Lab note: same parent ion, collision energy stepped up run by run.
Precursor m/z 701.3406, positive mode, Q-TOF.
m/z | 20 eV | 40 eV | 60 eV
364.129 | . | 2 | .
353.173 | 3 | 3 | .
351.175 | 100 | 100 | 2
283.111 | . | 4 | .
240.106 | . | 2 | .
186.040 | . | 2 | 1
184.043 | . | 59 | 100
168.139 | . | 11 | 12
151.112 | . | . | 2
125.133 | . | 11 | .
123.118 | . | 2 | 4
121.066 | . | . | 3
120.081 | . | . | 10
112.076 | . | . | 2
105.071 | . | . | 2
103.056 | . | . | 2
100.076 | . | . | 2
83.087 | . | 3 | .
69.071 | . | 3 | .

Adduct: [2M+H]+
Fragments: 184.043 C8H10NO2S+; 168.139 C10H18NO+; 125.133 C9H17+
Formula: C18H26N2O3S
Smiles: CC(C)=CC1C(C(=O)NC(C)c2ccc(S(N)(=O)=O)cc2)C1(C)C
